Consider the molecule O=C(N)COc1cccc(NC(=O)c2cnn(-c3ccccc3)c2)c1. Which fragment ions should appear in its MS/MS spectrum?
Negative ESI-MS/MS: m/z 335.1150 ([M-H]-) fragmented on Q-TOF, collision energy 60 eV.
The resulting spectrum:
66.0361 3
92.0510 100 C6H6N-
107.0379 20
107.0557 3
107.0617 24
108.0450 22 C6H6NO-
116.0505 10 C8H6N-
133.0417 8
134.0241 22 C7H4NO2-
143.0607 17 C9H7N2-
143.0684 6
183.0225 2
200.0443 3
276.0808 5
CCS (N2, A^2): 188.0
